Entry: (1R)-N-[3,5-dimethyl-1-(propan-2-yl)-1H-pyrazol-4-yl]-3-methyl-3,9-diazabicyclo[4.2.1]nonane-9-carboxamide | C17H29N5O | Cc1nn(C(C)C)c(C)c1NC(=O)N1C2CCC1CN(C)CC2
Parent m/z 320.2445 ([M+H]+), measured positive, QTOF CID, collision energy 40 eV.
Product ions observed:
81.070  0.06 [C6H9+]
84.081  0.04 [C5H10N+]
98.097  0.05 [C6H12N+]
138.067  0.11 [C6H8N3O+]
139.087  1.00 [C7H11N2O+]
141.139  0.15 [C8H17N2+]
167.118  0.43 [C9H15N2O+]
180.114  0.04 [C9H14N3O+]
CCS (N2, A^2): 178.9
